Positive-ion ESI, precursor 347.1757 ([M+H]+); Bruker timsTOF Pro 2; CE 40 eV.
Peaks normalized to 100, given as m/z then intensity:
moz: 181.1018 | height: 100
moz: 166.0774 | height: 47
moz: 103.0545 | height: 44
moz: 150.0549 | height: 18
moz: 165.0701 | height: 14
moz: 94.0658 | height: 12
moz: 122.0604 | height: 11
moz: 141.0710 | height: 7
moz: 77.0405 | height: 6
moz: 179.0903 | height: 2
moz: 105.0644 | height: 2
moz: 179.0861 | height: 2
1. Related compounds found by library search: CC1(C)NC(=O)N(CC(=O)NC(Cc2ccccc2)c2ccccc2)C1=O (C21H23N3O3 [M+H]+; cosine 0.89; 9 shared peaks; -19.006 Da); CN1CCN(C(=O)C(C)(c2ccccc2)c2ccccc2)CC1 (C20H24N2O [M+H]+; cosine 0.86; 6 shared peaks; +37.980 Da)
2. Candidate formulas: C22H22N2O2 (+0.9 ppm), C16H28Cl2N4 (-2.0 ppm), C19H23FN2O3 (-2.4 ppm), C11H28ClFN6OS (-9.7 ppm); 55 CHNOPSFCl formulas within 10 ppm
3. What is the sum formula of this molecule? C22H22N2O2
4. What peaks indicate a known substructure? 77.0405 = phenyl
5. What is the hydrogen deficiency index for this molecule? 13
6. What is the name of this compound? N-(1,1-diphenylethyl)-2-(4-methyl-2-oxo-1,2-dihydropyridin-1-yl)acetamide
7. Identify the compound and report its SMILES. Cc1ccn(CC(=O)NC(C)(c2ccccc2)c2ccccc2)c(=O)c1
